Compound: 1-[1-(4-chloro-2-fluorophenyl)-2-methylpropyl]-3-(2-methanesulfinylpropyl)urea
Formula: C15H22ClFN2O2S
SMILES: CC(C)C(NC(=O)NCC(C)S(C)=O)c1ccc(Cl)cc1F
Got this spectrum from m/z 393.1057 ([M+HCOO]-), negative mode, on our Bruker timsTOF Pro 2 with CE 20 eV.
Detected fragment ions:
(223.0639,37%) <C11H12ClN2O->
(263.0964,13%)
(283.1033,64%) <C14H20ClN2S->
(327.0945,100%) <C15H20ClN2O2S->
(347.1017,69%) <C15H21ClFN2O2S->
(393.1081,19%)
CCS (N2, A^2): 192.1
